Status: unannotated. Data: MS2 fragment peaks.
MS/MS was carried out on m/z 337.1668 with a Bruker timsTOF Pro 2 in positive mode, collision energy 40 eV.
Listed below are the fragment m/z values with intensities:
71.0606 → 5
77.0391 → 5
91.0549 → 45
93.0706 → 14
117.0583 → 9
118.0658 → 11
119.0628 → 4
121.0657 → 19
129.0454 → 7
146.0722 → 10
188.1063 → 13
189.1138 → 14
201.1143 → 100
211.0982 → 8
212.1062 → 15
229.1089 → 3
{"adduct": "[M+H]+", "formula": "C19H20N4O2", "groups": "amide, benzene ring", "smiles": "CCc1n[nH]c(-c2ccccc2NC(=O)COc2ccc(C)cc2)n1", "name": "N-[2-(3-ethyl-1H-1,2,4-triazol-5-yl)phenyl]-2-(4-methylphenoxy)acetamide"}
